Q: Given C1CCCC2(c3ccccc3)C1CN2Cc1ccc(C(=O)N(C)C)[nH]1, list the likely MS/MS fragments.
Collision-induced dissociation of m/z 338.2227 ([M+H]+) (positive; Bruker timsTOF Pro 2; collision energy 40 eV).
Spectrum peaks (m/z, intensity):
{151.0872, 100} = C8H11N2O+;{129.0703, 4} = C10H9+;{123.0922, 8} = C7H11N2+;{108.0449, 5} = C6H6NO+;{106.0291, 29} = C6H4NO+;{91.0547, 2} = C7H7+;{80.0502, 3} = C5H6N+;{78.0344, 5} = C5H4N+
